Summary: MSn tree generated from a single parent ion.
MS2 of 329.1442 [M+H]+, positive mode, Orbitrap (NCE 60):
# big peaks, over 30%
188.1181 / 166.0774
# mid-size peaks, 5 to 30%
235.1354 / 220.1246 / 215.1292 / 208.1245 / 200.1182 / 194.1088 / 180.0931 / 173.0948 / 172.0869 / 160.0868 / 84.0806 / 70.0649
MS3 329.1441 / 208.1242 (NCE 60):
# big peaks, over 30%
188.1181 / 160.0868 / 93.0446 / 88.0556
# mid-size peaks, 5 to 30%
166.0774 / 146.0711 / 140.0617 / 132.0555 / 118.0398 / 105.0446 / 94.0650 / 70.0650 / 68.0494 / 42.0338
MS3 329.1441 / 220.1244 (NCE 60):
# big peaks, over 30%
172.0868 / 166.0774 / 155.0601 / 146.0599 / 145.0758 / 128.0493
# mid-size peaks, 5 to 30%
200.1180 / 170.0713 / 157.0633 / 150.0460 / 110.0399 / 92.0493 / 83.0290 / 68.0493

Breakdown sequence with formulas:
C14H22FN4O2S+, minus C3H7NO2S gives C11H15FN3+
C14H22FN4O2S+, minus C2H7NO2S gives C12H15FN3+
Which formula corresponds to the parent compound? C14H21FN4O2S
What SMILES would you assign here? C1(N(C)S(C)(=O)=O)CCN(c2ncnc(C3CC3)c2F)CC1
